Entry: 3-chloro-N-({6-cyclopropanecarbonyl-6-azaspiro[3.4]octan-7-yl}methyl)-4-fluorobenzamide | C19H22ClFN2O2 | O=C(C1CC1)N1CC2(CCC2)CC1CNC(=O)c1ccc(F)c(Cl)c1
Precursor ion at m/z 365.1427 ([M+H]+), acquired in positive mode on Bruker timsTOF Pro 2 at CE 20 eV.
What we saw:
m/z (Th) | intensity | Ion
--- | --- | ---
107.0861 | 0.12 | C8H11+
124.1126 | 0.12 | C8H14N+
191.1549 | 0.31 | 
192.1389 | 0.17 | 
279.1063 | 0.44 | C15H17ClFN2+
280.1026 | 0.12 | 
297.1168 | 0.24 | C15H19ClFN2O+
365.1434 | 1.00 | C19H23ClFN2O2+
